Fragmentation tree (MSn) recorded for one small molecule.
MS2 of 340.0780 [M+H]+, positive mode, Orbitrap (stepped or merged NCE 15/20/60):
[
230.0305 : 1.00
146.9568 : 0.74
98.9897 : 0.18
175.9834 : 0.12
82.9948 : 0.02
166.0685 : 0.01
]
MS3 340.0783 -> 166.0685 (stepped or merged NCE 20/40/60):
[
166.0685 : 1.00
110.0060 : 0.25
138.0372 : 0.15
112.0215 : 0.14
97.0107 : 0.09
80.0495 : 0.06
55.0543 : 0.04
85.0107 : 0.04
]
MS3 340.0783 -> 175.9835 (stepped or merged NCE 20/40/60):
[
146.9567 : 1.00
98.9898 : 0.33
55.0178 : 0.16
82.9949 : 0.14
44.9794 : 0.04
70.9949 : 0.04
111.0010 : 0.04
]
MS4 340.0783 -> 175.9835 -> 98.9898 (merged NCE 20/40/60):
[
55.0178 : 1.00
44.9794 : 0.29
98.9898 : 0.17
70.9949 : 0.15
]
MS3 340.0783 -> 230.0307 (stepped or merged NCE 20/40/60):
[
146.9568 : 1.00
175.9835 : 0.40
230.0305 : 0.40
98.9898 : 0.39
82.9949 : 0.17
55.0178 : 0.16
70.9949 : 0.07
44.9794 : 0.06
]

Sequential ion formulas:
C14H18N3O3S2+ -(C9H12N2O)-> C5H6NO2S2+
C14H18N3O3S2+ -(C5H6N2O)-> C9H12NO2S2+
1. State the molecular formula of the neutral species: C14H17N3O3S2
2. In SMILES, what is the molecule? Cc1ccc(OC2CCCN(S(=O)(=O)c3cccs3)C2)nn1
